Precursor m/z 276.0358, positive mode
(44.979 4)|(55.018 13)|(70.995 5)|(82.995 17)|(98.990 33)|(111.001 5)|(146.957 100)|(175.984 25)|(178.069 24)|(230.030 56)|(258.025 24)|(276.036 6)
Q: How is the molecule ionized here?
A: [M+H]+
Q: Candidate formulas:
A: C10H13NO4S2 (-0.3 ppm), C8H7F2N5O2S (-1.2 ppm), C10H5N5O5 (-2.0 ppm), C11H6FN5OS (+3.0 ppm); 19 CHNOPSFCl formulas within 5 ppm
Q: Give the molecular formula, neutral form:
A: C10H13NO4S2
Q: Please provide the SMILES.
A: C(=O)(O)C1CCCN(S(=O)(=O)c2cccs2)C1
Q: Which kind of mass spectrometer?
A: Orbitrap ID-X, MSn scans merged into one pseudo-MS2
Q: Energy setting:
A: stepped or merged NCE 20/30/40/60
